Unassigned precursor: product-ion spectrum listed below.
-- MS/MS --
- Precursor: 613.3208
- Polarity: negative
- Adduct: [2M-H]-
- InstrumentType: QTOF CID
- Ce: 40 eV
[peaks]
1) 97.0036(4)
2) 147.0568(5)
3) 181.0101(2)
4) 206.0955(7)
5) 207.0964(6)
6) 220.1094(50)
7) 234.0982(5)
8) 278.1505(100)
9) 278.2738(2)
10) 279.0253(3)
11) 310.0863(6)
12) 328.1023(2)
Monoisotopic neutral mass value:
307.1644
What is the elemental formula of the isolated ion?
C28H41N10O6-
Determine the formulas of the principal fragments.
147.0568 C8H7N2O-
Peak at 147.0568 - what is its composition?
C8H7N2O-
What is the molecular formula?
C14H21N5O3
What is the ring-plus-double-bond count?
7
Substructure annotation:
alcohol; methoxy
Molecular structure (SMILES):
CCC(O)Cn1cc(-c2nc(C3(OC)CCCC3)no2)nn1
